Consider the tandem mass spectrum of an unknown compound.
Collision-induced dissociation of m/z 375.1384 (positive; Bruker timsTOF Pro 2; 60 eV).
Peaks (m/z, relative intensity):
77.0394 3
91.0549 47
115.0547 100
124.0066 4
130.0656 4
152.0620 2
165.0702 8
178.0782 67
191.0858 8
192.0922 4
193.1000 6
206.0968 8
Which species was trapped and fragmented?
[M+H]+
Neutral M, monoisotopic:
374.1300
What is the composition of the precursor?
C19H23N2O4S+
Give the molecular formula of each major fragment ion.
206.0968 C15H12N+, 191.0858 C15H11+, 178.0782 C14H10+, 130.0656 C9H8N+, 124.0066 C2H6NO3S+, 115.0547 C9H7+, 91.0549 C7H7+, 77.0394 C6H5+
Calculated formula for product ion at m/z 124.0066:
C2H6NO3S+
How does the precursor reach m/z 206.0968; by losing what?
C4H11NO4S
Diagnostic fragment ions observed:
91.0549 = benzyl/tropylium; 77.0394 = phenyl
Determine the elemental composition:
C19H22N2O4S
Rings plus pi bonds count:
10
Can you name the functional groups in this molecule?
carboxylic acid; sulfonamide; benzene ring
Can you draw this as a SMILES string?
CN(CCC(=O)O)S(=O)(=O)N1Cc2ccccc2CC1c1ccccc1
